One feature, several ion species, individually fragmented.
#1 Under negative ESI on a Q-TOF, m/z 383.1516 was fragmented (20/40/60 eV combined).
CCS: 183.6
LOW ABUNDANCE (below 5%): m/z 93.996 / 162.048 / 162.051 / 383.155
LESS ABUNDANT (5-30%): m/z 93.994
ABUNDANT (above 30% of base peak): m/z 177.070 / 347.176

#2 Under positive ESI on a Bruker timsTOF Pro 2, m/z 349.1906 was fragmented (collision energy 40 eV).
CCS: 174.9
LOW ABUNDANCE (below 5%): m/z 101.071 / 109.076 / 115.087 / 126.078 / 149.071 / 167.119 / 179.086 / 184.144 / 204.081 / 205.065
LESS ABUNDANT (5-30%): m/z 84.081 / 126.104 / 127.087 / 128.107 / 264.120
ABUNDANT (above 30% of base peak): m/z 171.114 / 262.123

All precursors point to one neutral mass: 348.1822 from 383.1516 as [M+Cl]-; 348.1833 from 349.1906 as [M+H]+.
formula: C14H28N4O4S
fragments: from the [M+Cl]- precursor, 347.176 C14H27N4O4S-; 177.070 C6H13N2O2S-
smiles: CC(CN1CCOCC1)NC(=O)N1CCCC(NS(C)(=O)=O)C1
